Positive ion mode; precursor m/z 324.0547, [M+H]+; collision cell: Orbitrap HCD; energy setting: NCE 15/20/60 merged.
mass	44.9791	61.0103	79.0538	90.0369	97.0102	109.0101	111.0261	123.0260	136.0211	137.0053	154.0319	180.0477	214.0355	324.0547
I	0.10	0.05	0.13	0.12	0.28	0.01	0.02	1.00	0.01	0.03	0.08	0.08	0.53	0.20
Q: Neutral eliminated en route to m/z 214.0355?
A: C6H6S
Q: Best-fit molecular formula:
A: C15H17NOS3
Q: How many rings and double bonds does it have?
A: 8
Q: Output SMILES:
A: c1(CC(=O)N2CCSC(c3cccs3)CC2)cccs1
